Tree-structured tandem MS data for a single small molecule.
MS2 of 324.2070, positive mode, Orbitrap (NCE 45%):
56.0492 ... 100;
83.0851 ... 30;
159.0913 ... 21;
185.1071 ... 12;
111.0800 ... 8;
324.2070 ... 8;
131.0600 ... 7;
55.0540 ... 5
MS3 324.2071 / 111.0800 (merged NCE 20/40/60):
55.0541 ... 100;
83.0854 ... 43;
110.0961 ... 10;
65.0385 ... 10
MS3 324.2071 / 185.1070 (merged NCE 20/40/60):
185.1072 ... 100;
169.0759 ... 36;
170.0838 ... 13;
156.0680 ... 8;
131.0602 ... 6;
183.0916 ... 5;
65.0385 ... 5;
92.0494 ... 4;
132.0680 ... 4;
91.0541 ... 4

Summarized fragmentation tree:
C20H26N3O+, minus C13H15N3 gives C7H11O+
C20H26N3O+, minus C8H13NO gives C12H13N2+
1. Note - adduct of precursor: [M+H]+
2. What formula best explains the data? C20H25N3O
3. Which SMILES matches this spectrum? C1(n2c(C3CC3)nc3ccccc32)CN(C(=O)CC2CCCC2)C1
